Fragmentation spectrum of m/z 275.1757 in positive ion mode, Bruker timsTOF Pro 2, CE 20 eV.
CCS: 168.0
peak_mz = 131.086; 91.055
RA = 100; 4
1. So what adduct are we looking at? [M+H]+
2. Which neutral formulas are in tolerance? C16H22N2O2 (+1.1 ppm), C9H22N8S (-1.4 ppm), C11H23ClN6 (+4.2 ppm); 9 CHNOPSFCl formulas within 10 ppm
3. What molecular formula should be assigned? C16H22N2O2
4. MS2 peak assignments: 131.086 C10H11+, 91.055 C7H7+
5. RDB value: 7
6. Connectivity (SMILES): CC(=Cc1ccccc1)CN1CCOC(C)C1C(N)=O
